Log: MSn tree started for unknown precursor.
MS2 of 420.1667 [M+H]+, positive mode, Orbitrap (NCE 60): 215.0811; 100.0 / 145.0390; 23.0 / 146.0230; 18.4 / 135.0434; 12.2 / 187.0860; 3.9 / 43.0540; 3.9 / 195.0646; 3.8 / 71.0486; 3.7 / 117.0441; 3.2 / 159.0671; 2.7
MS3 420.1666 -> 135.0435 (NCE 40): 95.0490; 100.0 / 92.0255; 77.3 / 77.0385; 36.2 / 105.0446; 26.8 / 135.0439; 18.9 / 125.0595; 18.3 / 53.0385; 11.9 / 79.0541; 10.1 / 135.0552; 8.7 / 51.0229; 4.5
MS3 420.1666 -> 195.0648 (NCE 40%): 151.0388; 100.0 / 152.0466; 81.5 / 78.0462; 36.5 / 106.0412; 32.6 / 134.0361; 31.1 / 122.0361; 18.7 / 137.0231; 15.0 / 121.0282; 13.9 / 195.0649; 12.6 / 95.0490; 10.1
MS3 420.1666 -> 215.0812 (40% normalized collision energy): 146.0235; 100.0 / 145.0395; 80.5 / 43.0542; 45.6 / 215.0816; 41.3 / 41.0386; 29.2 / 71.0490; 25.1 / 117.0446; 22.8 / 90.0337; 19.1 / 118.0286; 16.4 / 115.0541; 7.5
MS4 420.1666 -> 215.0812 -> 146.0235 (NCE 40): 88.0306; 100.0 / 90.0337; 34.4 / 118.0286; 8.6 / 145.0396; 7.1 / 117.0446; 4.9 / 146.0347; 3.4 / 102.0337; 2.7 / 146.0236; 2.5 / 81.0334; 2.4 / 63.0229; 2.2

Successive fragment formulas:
C22H22N5O4+ -(C10H11N3O2)-> C12H11N2O2+ -(C4H7N)-> C8H4NO2+
MolecularFormula:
C22H21N5O4
Structure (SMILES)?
COc1ccc(-c2nc(CNC(=O)c3ccc(-c4noc(C(C)C)n4)cc3)no2)cc1
Compound:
N-{[5-(4-METHOXYPHENYL)-1,2,4-OXADIAZOL-3-YL]METHYL}-4-[5-(PROPAN-2-YL)-1,2,4-OXADIAZOL-3-YL]BENZAMIDE
